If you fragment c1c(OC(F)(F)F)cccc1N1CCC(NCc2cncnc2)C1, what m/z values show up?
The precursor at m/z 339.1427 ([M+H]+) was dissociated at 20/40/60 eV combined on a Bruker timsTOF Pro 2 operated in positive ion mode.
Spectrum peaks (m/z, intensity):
# Ion m/z,int
95.0301,0.182
95.0614,0.684
115.0552,0.047
116.0516,0.051
143.0735,0.039
161.0218,0.142
175.0377,0.105
188.0334,0.368
189.0301,0.109
190.0486,0.279
202.0483,0.053
204.0640,0.059
214.0482,0.059
228.0642,0.396
230.0797,1.000
245.0907,0.565
257.0905,0.055
283.1065,0.043
295.1063,0.577
339.1439,0.636
